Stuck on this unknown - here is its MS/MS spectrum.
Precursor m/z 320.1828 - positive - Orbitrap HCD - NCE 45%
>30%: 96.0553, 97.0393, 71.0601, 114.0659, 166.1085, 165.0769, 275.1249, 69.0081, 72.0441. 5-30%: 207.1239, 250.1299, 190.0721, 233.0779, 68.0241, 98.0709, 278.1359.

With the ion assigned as [M+H]+, the free molecule has mass 320.1828 - 1.0073 = 319.1755.
Only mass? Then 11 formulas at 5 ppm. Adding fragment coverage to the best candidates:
C14H21N7O2 -0.5 ppm, 100%
C14H29N3OS2 +1.0 ppm, 91%
C11H22FN7O3 -4.0 ppm, 76%
m/z 166.1085 cannot arise from C14H29N3OS2, but from C14H21N7O2 it is readily C7H12N5+.
On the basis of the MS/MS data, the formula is C14H21N7O2 (-0.5 ppm; 8 rings and double bonds).
Identify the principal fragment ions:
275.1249 C12H15N6O2+, loss of dimethylamine or ethylamine (C2H7N)
233.0779 C9H9N6O2+, loss of C5H13N
166.1085 C7H12N5+, loss of C7H10N2O2
165.0769 C7H9N4O+, loss of C7H13N3O
97.0393 C4H5N2O+, loss of C10H17N5O
Rough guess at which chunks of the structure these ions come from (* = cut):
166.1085 *c1nc(NCC)nc(N(C)C)n1
This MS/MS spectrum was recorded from n1c(Oc2ccc(OCCC)nn2)nc(NCC)nc1N(C)C, which has the formula C14H21N7O2.
